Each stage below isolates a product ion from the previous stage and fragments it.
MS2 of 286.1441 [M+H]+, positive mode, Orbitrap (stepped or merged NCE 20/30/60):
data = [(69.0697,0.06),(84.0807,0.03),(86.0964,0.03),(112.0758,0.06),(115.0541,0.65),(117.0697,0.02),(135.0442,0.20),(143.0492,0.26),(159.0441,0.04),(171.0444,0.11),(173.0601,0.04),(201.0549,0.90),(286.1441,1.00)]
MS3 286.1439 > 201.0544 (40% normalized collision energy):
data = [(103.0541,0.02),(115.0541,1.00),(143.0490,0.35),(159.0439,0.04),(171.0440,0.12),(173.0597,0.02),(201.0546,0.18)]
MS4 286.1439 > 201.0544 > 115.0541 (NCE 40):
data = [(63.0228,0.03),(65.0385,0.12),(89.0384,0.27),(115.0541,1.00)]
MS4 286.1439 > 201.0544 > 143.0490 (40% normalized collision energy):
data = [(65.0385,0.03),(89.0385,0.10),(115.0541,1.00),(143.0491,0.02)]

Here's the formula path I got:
C17H20NO3+ -(C5H11N)-> C12H9O3+ -(C3H2O3)-> C9H7+
C17H20NO3+ -(C5H11N)-> C12H9O3+ -(C2H2O2)-> C10H7O+
- What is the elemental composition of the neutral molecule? C17H19NO3
- Where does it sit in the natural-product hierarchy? Alkaloids; Lysine alkaloids
- What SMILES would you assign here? O=C(C=CC=Cc1ccc2c(c1)OCO2)N1CCCCC1
- Name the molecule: piperine
- Most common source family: Piperaceae
